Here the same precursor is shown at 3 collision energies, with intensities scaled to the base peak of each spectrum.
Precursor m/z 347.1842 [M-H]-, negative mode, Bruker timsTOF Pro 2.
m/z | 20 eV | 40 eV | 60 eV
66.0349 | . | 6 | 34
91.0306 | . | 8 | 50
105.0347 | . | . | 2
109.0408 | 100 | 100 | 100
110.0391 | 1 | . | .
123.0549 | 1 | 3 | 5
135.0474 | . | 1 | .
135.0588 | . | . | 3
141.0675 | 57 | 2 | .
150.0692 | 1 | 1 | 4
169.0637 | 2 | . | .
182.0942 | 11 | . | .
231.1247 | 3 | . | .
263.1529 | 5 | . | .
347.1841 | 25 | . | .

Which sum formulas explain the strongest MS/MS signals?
182.0942 C8H12N3O2-; 141.0675 C6H9N2O2-; 109.0408 C5H5N2O-; 91.0306 C5H3N2-; 66.0349 C4H4N-
So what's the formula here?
C16H24N6O3
Structure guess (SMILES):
CCCc1cc(NC(=O)N2CC(OC)CC2c2nc(C)no2)n(C)n1
